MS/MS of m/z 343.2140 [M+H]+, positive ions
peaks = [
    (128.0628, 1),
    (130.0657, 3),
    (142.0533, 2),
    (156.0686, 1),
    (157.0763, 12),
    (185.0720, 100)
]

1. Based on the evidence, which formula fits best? C19H26N4O2
2. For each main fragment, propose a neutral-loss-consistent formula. 185.0720 C11H9N2O+; 157.0763 C10H9N2+; 130.0657 C9H8N+
3. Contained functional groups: amide, alcohol, tertiary amine, benzene ring, piperazine, pyrazole
4. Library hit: 2-methyl-1-{4-[4-(4-methyl-1H-pyrazol-1-yl)benzoyl]piperazin-1-yl}propan-2-ol
5. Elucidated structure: Cc1cnn(-c2ccc(C(=O)N3CCN(CC(C)(C)O)CC3)cc2)c1
6. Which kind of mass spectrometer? Bruker timsTOF Pro 2
7. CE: 40 eV
8. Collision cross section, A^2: 195.3
